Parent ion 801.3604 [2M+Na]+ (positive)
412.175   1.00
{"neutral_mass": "389.1852", "formula": "C22H23N5O2", "rdbe": "14", "instrument": "Bruker timsTOF Pro 2", "collision_energy": "40 eV", "ccs": "270.5"}
